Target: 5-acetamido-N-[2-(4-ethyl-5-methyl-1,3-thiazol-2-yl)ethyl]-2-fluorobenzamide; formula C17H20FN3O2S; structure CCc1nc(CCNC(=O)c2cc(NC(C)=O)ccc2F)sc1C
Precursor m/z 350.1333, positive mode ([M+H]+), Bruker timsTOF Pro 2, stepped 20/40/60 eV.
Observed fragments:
# LARGE (above 30% of base peak)
154.0692 350.1336 [C17H21FN3O2S+]
# MEDIUM (5-30%)
139.0458 156.0656 180.0463 [C9H7FNO2+]
# SMALL (below 5%)
83.0294 110.0409 [C6H5FN+] 138.0370 [C7H8NS+]
Collision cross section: 182.3
